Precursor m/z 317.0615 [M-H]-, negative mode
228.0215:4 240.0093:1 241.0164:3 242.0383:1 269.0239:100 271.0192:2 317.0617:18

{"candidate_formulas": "C12H21ClF2OS2 (-0.8 ppm), C15H12ClFN4O (+1.3 ppm), C18H11ClN4 (+4.9 ppm), C15H15ClN4S (-5.7 ppm); 81 CHNOPSFCl formulas within 10 ppm", "formula": "C15H12ClFN4O", "fragments": "269.0239 C13H6ClN4O-", "smiles": "CCn1nnc2cc(C(=O)Nc3cccc(Cl)c3F)ccc21", "instrument": "Bruker timsTOF Pro 2", "collision_energy": "20 eV", "ccs": "174.5"}
